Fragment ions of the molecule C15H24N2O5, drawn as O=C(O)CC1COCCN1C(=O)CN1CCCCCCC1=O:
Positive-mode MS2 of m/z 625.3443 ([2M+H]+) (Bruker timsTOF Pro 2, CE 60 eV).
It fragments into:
strong (>30%): 140.108 [C8H14NO+] 168.104 [C9H14NO2+]
medium (5-30%): 112.113 [C7H14N+] 190.086 [C11H12NO2+]
CCS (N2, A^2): 250.5
